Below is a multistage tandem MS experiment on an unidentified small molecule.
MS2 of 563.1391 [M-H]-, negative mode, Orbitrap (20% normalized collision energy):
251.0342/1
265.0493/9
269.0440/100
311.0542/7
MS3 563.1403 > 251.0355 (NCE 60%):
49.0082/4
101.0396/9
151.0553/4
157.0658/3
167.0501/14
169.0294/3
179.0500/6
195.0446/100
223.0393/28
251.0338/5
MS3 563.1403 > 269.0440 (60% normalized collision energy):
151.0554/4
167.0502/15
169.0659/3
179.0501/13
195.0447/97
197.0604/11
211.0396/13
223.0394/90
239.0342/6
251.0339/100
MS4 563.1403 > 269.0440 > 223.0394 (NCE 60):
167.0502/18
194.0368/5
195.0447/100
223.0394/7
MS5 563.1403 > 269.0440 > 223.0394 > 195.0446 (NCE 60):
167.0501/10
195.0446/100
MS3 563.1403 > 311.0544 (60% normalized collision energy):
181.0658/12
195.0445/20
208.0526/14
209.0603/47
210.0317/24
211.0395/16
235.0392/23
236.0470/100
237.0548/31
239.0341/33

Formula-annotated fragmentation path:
C26H27O14- -(C11H20O10)-> C15H7O4-
C26H27O14- -(C11H18O9)-> C15H9O5- -(CH2O2)-> C14H7O3- -(CO)-> C13H7O2-
C26H27O14- -(C9H16O8)-> C17H11O6-
Formula	C26H28O14
Class	Anthraquinones
Smiles	O=C1c2ccccc2C(=O)c2c1cc(OC1OC(COC3OCC(O)C(O)C3O)C(O)C(O)C1O)c(CO)c2O
Name	Lucidin-3-O-primveroside
Main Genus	Rubia
